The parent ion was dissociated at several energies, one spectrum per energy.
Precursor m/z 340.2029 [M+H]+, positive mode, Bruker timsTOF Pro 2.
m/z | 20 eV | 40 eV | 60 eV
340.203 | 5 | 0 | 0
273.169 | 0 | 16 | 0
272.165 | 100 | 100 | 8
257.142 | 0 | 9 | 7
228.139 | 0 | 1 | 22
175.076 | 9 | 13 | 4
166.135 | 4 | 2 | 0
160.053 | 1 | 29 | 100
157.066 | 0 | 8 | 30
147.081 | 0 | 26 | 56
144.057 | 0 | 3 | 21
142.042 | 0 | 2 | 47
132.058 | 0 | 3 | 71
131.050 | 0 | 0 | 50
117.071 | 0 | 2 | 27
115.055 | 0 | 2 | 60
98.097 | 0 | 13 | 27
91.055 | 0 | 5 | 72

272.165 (C17H22NO2+) dominates at low energy and 160.053 (C8H6N3O+) at high energy.
Write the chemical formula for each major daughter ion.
272.165 C17H22NO2+; 228.139 C15H18NO+; 175.076 C11H11O2+; 160.053 C8H6N3O+; 157.066 C11H9O+; 147.081 C10H11O+; 144.057 C8H6N3+; 142.042 C8H4N3+
Formula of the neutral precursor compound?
C20H25N3O2
Output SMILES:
COc1ccc(C2CC2C(=O)N2CCCCC2Cn2cccn2)cc1
